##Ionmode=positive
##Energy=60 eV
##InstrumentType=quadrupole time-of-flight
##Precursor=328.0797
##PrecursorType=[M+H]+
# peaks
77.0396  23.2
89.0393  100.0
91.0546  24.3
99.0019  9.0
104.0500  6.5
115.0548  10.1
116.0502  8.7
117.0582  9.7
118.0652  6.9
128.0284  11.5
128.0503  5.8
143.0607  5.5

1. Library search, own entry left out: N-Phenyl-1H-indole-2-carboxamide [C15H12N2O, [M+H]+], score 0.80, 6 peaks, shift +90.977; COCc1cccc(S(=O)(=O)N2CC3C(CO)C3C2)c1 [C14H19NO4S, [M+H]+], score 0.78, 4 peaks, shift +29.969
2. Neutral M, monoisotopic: 327.0711
3. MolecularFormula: C13H17N3O3S2
4. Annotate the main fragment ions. 128.0284 C4H6N3S+, 115.0548 C9H7+, 91.0546 C7H7+, 89.0393 C7H5+, 77.0396 C6H5+
5. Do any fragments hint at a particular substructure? 91.0546 = benzyl/tropylium, 77.0396 = phenyl
6. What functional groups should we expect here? sulfonamide, benzene ring
7. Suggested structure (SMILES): CCOCc1cccc(S(=O)(=O)N(C)c2nnc(C)s2)c1
8. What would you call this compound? 3-(ethoxymethyl)-N-methyl-N-(5-methyl-1,3,4-thiadiazol-2-yl)benzene-1-sulfonamide
